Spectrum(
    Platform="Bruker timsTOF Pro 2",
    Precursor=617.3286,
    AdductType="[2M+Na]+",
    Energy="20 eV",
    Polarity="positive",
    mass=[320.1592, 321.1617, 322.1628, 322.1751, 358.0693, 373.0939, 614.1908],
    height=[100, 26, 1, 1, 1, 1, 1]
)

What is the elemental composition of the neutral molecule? C14H23N3O4. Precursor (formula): C28H46N6NaO8+.
